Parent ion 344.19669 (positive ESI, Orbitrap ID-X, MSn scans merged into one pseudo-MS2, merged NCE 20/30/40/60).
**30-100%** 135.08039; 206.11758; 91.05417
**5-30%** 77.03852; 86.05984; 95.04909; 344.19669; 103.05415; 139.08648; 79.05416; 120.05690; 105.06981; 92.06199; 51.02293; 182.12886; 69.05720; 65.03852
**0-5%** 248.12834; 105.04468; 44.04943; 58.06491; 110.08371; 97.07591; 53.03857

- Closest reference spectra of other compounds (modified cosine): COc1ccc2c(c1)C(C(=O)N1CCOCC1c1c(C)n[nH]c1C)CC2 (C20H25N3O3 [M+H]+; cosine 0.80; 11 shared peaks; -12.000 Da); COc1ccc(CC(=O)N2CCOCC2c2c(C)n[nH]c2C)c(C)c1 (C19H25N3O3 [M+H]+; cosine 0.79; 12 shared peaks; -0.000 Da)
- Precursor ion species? [M+H]+
- Give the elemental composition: C19H25N3O3
- Structure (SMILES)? COc1cc(CC(=O)N2CCOCC2c2c(C)n[nH]c2C)ccc1C
